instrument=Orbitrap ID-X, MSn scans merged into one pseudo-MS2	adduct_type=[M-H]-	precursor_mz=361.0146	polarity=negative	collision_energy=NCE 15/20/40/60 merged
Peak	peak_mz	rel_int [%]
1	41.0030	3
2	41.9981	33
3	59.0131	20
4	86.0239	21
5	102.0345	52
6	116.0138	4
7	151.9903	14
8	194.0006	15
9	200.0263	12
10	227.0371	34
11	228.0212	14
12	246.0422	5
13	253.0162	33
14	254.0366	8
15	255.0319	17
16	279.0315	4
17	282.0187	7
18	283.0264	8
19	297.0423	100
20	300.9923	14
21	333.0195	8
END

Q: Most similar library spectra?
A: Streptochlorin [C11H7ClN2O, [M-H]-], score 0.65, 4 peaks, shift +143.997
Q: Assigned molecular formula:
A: C17H12Cl2N2O3
Q: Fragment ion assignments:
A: 297.0423 C16H10ClN2O2-, 255.0319 C14H8ClN2O-, 227.0371 C13H8ClN2-, 194.0006 C9H5ClNO2-, 102.0345 C7H4N-, 86.0239 C3H4NO2-, 59.0131 C2H3O2-, 41.9981 CNO-
Q: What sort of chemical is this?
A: Organoheterocyclic compounds > Benzodiazepines > 1,4-benzodiazepines
Q: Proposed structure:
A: c12ccc(Cl)cc1C(c1ccccc1Cl)=NC(OC(C)=O)C(=O)N2
Q: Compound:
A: Lorazepam acetate
